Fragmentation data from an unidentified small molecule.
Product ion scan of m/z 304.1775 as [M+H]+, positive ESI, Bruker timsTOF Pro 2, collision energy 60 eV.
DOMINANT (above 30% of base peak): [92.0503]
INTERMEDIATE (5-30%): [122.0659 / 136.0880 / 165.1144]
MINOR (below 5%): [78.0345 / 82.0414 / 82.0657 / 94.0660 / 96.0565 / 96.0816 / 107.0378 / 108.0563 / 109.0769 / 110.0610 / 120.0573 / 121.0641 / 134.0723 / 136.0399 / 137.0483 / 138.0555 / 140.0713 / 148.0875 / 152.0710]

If [M+H]+ is correct, the neutral compound is 304.1775 - 1.0073 = 303.1702 Da.
We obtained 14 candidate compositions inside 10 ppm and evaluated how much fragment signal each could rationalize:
C12H22FN5O3 -1.5 ppm, 100%
C15H21N5O2 +2.3 ppm, 100%
C9H23F2N5O4 -5.2 ppm, 91%
C12H25N5O2S -8.8 ppm, 97%
Fragment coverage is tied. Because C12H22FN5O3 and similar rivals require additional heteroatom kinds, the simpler C15H21N5O2 is chosen (+2.3 ppm; RDBE 8).
Diagnostic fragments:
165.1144 C8H13N4+, loss of C7H9NO2
138.0555 C7H8NO2+, loss of C8H14N4
136.0880 C7H10N3+, loss of C8H12N2O2
108.0563 C5H6N3+, loss of C10H16N2O2
92.0503 C6H6N+, loss of C9H16N4O2
Explained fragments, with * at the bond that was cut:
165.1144 *CN1CCCCC1c1nc[nH]n1
138.0555 *c1nccc(OC)c1OC
136.0880 *CCCCC(*)c1nc[nH]n1
108.0563 *CCC(*)c1nc[nH]n1
Identified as COc1ccnc(CN2CCCCC2c2nc[nH]n2)c1OC (molecular formula C15H21N5O2).
